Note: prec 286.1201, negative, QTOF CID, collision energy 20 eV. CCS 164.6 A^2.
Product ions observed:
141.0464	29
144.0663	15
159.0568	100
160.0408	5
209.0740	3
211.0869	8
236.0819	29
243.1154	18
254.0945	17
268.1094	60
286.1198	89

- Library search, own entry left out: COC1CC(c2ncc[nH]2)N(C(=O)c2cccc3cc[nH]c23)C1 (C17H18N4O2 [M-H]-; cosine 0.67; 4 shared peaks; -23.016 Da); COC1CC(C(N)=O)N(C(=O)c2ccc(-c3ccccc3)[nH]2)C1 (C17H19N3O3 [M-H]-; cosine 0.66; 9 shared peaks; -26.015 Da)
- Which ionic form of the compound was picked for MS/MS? [M-H]-
- Calc. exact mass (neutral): 287.1270
- State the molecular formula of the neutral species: C15H17N3O3
- Translate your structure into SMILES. COC1CC(C(N)=O)N(C(=O)c2cccc3cc[nH]c23)C1
- What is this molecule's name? (2S,4S)-1-(1H-indole-7-carbonyl)-4-methoxypyrrolidine-2-carboxamide
